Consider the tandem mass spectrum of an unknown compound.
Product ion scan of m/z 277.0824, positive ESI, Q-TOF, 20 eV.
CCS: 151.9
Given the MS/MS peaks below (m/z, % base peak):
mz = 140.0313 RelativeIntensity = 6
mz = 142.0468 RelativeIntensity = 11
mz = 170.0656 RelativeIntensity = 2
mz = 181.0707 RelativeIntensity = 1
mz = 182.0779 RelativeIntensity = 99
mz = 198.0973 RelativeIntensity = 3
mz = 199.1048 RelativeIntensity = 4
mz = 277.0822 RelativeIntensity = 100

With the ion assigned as [M+H]+, the free molecule has mass 277.0824 - 1.0073 = 276.0751.
Formula: C11H14F2N2O2S, +2.6 ppm, RDBE 5 (one of 39 candidates at 10 ppm).
Product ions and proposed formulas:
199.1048 C10H13F2N2+, loss of CH2O2S
182.0779 C10H10F2N+, loss of CH5NO2S
142.0468 C7H6F2N+, loss of C4H9NO2S
140.0313 C7H4F2N+, loss of C4H11NO2S
Cleavage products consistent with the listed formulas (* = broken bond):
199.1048 *NC1CCN(c2c(F)cccc2F)C1
182.0779 *C1CCN(c2c(F)cccc2F)C1
In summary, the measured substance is CS(=O)(=O)NC1CCN(c2c(F)cccc2F)C1, of composition C11H14F2N2O2S.
